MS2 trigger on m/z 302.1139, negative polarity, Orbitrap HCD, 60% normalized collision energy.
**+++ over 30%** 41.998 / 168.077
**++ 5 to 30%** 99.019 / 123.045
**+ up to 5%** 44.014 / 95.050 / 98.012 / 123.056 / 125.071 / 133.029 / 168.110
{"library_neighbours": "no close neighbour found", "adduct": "[M-H]-", "neutral_mass": "303.1219", "candidate_formulas": "C12H21ClF3NO2 (-0.4 ppm), C10H17F4N3O3 (+1.9 ppm), C15H17N3O4 (-2.4 ppm); 14 CHNOPSFCl formulas within 5 ppm", "formula": "C15H17N3O4", "fragments": "168.077 C7H10N3O2-, 99.019 C3H3N2O2-, 41.998 CNO-", "diagnostic_ions": "41.998 = cyanate", "smiles": "O=C1NC(=O)C2(CCCN(C(=O)Cc3ccc(O)cc3)C2)N1"}
